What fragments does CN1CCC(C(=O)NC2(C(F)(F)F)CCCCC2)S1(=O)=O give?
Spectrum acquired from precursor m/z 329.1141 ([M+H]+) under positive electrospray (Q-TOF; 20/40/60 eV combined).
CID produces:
peak_mz | norm. int. | label
----- | ----- | -----
70.0658 | 10.2 | C4H8N+
82.0657 | 8.5 | C5H8N+
98.0605 | 47.4 | C5H8NO+
99.0922 | 15.7 | 
111.0610 | 7.8 | C7H8F+
131.0673 | 11.3 | C7H9F2+
161.0383 | 6.7 | C5H9N2O2S+
162.0224 | 15.2 | C5H8NO3S+
168.1000 | 100.0 | C7H13F3N+
179.0490 | 38.6 | C5H11N2O3S+
249.1577 | 46.6 | C12H20F3N2+
329.1147 | 69.5 | C12H20F3N2O3S+
